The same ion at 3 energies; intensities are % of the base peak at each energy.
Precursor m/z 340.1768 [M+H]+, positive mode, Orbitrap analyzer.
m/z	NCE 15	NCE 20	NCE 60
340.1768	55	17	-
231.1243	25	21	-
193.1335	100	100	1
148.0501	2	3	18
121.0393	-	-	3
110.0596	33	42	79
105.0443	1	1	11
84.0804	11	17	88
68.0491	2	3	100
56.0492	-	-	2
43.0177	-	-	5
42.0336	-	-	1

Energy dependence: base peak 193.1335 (C11H17N2O+) at low CE -> 68.0491 (C4H6N+) at high CE.
fragments	231.1243 C12H15N4O+, 193.1335 C11H17N2O+, 148.0501 C7H6N3O+, 110.0596 C6H8NO+, 105.0443 C6H5N2+, 84.0804 C5H10N+, 68.0491 C4H6N+
formula	C18H21N5O2
smiles	Cc1noc(C)c1CN1CCCCC1c1nc(-c2cccnc2)no1
name	3-(5-{1-[(3,5-DIMETHYL-1,2-OXAZOL-4-YL)METHYL]PIPERIDIN-2-YL}-1,2,4-OXADIAZOL-3-YL)PYRIDINE
